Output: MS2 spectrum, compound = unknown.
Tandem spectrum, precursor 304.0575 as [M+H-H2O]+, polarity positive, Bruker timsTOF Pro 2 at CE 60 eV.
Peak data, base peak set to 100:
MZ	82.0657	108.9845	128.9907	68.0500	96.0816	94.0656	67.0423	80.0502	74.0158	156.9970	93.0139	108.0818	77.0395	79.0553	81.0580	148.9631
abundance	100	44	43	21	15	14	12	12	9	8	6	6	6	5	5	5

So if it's [M+H-H2O]+, the molecule itself is 304.0575 + 17.0033 = 321.0608 Da.
Formula: C13H17ClFNO3S, +1.9 ppm, RDBE 5 (one of 76 candidates at 10 ppm).
Product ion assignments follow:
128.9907 C6H3ClF+, loss of C7H13NO2S
108.9845 C6H2Cl+, loss of C7H14FNO2S
96.0816 C6H10N+, loss of C7H6ClFO2S
82.0657 C5H8N+, loss of C8H8ClFO2S
68.0500 C4H6N+, loss of C9H10ClFO2S
Which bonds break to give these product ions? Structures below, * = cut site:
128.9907 *c1cccc(Cl)c1F
108.9845 *c1cccc(Cl)c1*
68.0500 *CN(*)C1CC1
The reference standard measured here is 3-chloro-N-cyclopropyl-2-fluoro-N-(2-hydroxy-2-methylpropyl)benzene-1-sulfonamide, C13H17ClFNO3S, CC(C)(O)CN(C1CC1)S(=O)(=O)c1cccc(Cl)c1F.
